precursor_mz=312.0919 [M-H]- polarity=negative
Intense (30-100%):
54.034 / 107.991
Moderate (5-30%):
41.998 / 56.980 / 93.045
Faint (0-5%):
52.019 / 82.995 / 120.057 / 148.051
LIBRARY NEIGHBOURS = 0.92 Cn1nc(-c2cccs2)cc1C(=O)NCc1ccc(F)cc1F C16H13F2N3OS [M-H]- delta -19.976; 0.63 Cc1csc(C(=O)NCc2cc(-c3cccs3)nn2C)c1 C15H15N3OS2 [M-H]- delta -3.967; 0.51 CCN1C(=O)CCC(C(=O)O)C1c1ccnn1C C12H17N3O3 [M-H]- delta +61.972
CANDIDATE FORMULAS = C15H15N5OS (-1.8 ppm), C7H17ClFN9S (-2.7 ppm), C8H17F5N3O2P (+4.2 ppm); 21 CHNOPSFCl formulas within 5 ppm
FORMULA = C15H15N5OS
SMILES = Cc1cc(CNC(=O)c2cc(-c3cccs3)nn2C)ncn1
INSTRUMENT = Orbitrap ID-X
COLLISION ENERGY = NCE 60
